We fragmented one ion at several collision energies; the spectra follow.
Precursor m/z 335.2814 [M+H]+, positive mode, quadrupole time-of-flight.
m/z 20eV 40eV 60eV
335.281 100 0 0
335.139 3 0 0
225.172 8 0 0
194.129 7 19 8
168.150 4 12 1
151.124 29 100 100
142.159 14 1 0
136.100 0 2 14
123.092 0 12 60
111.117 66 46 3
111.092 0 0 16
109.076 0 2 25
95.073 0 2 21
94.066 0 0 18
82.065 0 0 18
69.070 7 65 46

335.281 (C19H35N4O+) is most intense at low collision energy but is overtaken by 151.124 (C9H15N2+) at high collision energy.
FRAGMENTS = 194.129 C10H16N3O+; 168.150 C9H18N3+; 151.124 C9H15N2+; 142.159 C9H20N+; 136.100 C8H12N2+; 123.092 C7H11N2+; 111.117 C8H15+; 111.092 C6H11N2+
FORMULA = C19H34N4O
NAME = 1-(1-cyclohexylethyl)-1-methyl-3-[1-(1,3,5-trimethyl-1H-pyrazol-4-yl)propan-2-yl]urea
SMILES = Cc1nn(C)c(C)c1CC(C)NC(=O)N(C)C(C)C1CCCCC1
